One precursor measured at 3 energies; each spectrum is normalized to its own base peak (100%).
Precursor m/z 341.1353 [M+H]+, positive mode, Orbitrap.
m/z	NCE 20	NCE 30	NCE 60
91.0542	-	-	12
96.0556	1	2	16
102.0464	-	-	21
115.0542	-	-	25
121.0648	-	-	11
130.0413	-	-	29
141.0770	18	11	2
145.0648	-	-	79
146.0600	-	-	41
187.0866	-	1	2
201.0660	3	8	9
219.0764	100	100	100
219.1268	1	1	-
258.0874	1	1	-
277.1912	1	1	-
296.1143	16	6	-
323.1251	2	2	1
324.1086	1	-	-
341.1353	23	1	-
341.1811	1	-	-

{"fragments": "296.1143 C15H14N5O2+; 141.0770 C5H9N4O+; 96.0556 C4H6N3+; 91.0542 C7H7+", "formula": "C16H16N6O3", "smiles": "c1ccc(OC)cc1-c1cc(C(=O)Nc2cnn(CC(N)=O)c2)[nH]n1"}
